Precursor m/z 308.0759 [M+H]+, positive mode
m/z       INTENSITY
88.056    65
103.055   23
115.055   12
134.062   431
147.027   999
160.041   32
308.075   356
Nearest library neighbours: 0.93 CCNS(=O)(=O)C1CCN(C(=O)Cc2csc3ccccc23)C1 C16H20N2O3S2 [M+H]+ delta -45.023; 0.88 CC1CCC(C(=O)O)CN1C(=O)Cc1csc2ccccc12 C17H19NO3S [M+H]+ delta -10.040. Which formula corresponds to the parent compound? C15H14FNO3S. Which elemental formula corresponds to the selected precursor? C15H15FNO3S+. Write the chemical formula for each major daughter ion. 160.041 C6H7FNO3+, 134.062 C5H9FNO2+, 88.056 C4H7FN+. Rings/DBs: 9. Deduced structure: c12ccccc1c(CC(=O)N1CCC(F)(C(=O)O)C1)cs2. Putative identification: 1-[2-(1-benzothiophen-3-yl)acetyl]-3-fluoropyrrolidine-3-carboxylic acid. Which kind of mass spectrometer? Bruker timsTOF Pro 2. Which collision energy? 20/40/60 eV combined. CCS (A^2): 169.9.
